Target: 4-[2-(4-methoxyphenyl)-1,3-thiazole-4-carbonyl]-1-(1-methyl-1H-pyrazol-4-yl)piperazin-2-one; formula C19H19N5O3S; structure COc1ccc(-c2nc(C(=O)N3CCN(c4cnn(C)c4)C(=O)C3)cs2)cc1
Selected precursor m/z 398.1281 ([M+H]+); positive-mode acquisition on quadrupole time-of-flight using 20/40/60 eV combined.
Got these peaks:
133.0526 26
146.0605 68
190.0326 33
217.0437 9
218.0276 100
261.0698 18
354.1394 8
398.1293 90
